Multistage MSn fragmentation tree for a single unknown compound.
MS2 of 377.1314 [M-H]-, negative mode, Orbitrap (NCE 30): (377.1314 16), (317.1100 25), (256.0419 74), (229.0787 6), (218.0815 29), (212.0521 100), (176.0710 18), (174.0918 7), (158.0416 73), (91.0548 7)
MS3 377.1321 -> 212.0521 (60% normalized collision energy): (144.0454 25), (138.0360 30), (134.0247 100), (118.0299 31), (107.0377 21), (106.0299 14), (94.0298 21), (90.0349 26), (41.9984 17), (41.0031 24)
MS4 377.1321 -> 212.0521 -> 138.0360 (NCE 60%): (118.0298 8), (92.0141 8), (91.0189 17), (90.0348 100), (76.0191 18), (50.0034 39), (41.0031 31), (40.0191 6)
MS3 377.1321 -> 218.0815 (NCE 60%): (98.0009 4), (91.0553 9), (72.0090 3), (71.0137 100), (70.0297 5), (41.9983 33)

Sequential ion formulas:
C19H19F2N2O4- -(C7H7F2NO)-> C12H12NO3-
{"formula": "C19H20F2N2O4", "smiles": "O=C(CC(NCCc1ccccc1)C(=O)O)Nc1ccc(OC(F)F)cc1"}
